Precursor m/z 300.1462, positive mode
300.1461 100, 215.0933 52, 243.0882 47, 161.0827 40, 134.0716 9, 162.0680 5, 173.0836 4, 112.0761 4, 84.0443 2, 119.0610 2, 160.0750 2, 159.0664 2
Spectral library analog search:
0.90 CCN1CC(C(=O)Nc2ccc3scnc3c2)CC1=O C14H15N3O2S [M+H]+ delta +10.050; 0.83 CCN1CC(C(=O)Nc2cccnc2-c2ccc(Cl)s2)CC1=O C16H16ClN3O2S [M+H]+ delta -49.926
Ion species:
[M+H]+
Molecular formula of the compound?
C15H17N5O2
Which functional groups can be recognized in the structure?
amide, lactam, benzene ring
Which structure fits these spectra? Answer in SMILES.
CCN1CC(C(=O)Nc2ccc(-c3nnc[nH]3)cc2)CC1=O
MS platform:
Bruker timsTOF Pro 2
CE:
stepped 20/40/60 eV
